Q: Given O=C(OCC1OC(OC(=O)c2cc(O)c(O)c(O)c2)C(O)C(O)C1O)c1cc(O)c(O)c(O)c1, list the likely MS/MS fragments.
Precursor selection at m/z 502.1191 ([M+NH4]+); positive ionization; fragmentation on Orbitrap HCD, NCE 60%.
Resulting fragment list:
69.0332 4 "C4H5O+"
79.0177 2 "C5H3O+"
81.0333 10 "C5H5O+"
85.0282 3 "C4H5O2+"
97.0283 5 "C5H5O2+"
109.0283 5 "C6H5O2+"
125.0232 4 "C6H5O3+"
127.0388 6 "C6H7O3+"
143.0339 5 "C6H7O4+"
153.0183 100 "C7H5O4+"
171.0290 2 "C7H7O5+"
